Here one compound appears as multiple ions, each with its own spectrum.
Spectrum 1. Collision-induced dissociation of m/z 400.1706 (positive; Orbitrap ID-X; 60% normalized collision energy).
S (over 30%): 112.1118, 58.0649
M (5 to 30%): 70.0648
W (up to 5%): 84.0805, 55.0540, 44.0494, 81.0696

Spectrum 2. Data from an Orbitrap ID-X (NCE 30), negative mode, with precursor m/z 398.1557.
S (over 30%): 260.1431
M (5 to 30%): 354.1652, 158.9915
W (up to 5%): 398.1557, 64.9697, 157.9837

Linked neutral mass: 399.1633 from 400.1706 as [M+H]+, 399.1630 from 398.1557 as [M-H]-
Composition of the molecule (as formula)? C18H26FN3O4S. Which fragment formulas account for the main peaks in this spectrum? from the [M+H]+ precursor, 112.1118 C7H14N+, 84.0805 C5H10N+, 70.0648 C4H8N+, 58.0649 C3H8N+, 55.0540 C4H7+. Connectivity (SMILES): CN1CCCCC1CN1CCN(S(=O)(=O)c2cc(F)cc(C(=O)O)c2)CC1.
